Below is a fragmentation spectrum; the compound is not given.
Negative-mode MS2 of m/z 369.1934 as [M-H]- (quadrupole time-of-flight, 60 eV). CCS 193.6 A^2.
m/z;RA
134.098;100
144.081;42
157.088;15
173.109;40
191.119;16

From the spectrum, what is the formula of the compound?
C20H26N4O3
What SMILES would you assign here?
CCOc1ncccc1CNC(=O)NCC(=O)Nc1c(C)cc(C)cc1C
